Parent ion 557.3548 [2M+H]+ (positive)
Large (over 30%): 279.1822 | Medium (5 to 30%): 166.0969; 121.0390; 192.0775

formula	C14H22N4O2
fragments	279.1822 C14H23N4O2+; 166.0969 C8H12N3O+; 121.0390 C6H5N2O+
smiles	CCC(CC)NC(=O)Nc1cccc(C(=O)N(C)C)n1
instrument	Bruker timsTOF Pro 2
collision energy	20/40/60 eV combined
ccs	227.0
